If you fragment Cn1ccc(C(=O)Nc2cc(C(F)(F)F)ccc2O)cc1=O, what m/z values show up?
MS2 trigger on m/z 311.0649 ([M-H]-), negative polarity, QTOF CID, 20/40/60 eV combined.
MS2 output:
311.0652:999[C14H10F3N2O3-] 293.0563:25[C14H8F3N2O2-] 291.0585:35[C14H9F2N2O3-] 202.0119:553[C8H3F3NO2-] 186.0166:62 182.0057:164[C8H2F2NO2-] 166.0103:27[C8H2F2NO-] 161.9990:84[C8HFNO2-] 146.0041:24 134.0047:21[C7HFNO-]
CCS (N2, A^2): 166.0
